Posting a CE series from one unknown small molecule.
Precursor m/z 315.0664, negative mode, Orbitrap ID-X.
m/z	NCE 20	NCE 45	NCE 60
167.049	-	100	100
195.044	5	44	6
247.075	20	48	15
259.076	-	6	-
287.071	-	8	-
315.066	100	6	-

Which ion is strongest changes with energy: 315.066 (C20H11O4-) at the low end, 167.049 (C12H7O-) at the high end.
1. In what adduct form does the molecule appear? [M-H]-
2. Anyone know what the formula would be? C20H12O4
3. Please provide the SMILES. O=C(Oc1ccccc1)c1cc2c(ccc3ccccc32)oc1=O
